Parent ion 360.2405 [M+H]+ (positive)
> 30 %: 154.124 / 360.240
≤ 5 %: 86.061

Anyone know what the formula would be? C19H29N5O2. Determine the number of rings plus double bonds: 8. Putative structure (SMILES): Cc1nccnc1N1CCN(C(=O)C2COCCN2C2CCCC2)CC1. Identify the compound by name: 4-cyclopentyl-3-[4-(3-methylpyrazin-2-yl)piperazine-1-carbonyl]morpholine. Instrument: Bruker timsTOF Pro 2. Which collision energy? 20 eV. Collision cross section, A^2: 190.0.
